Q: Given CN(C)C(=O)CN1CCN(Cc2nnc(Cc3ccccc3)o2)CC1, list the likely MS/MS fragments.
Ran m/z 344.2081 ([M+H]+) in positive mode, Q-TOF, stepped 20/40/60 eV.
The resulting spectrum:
184.145: I = 100.0 (C9H18N3O+)
344.209: I = 44.7 (C18H26N5O2+)
111.092: I = 44.3 (C6H11N2+)
98.085: I = 28.2 (C5H10N2+)
271.157: I = 10.5 (C15H19N4O+)
97.077: I = 7.3 (C5H9N2+)
83.062: I = 5.1 (C4H7N2+)
139.087: I = 4.1 (C7H11N2O+)
82.066: I = 3.2 (C5H8N+)
127.087: I = 2.9 (C6H11N2O+)
CCS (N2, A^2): 189.5
